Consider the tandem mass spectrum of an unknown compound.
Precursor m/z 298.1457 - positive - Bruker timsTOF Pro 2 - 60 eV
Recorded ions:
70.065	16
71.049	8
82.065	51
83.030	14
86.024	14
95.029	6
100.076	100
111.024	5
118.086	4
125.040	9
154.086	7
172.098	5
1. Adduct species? [M+H]+
2. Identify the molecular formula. C15H20FNO4
3. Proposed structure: c1(OC(CC)C(=O)N2CCC(O)(CO)C2)ccccc1F
